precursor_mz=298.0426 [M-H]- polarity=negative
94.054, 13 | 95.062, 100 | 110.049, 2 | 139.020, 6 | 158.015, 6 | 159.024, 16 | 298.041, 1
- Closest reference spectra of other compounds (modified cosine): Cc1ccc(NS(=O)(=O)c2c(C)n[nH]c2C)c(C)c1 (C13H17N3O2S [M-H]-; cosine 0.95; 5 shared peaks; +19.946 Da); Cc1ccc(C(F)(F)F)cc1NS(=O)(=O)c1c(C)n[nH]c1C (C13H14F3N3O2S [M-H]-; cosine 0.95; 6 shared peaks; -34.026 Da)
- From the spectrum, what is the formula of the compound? C12H14ClN3O2S
- Parent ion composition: C12H13ClN3O2S-
- Proposed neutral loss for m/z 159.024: C7H6ClN
- Predicted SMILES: Cc1n[nH]c(C)c1S(=O)(=O)Nc1cccc(Cl)c1C
- Instrument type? Bruker timsTOF Pro 2
- Collision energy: 40 eV
- Collision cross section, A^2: 163.4
